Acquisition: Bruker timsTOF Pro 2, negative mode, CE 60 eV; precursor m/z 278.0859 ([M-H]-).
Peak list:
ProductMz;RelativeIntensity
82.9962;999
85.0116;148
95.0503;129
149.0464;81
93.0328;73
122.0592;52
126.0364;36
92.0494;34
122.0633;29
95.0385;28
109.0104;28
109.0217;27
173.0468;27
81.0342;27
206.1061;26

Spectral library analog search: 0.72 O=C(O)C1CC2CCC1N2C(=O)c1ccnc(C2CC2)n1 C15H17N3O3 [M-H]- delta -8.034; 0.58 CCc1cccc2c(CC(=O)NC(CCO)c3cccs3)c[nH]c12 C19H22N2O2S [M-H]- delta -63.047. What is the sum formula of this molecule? C14H17NO3S. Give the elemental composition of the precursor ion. C14H16NO3S-. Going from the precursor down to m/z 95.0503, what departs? C8H9NO2S. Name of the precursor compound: N-[3-hydroxy-1-(thiophen-2-yl)propyl]-2,5-dimethylfuran-3-carboxamide. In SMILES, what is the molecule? Cc1cc(C(=O)NC(CCO)c2cccs2)c(C)o1.
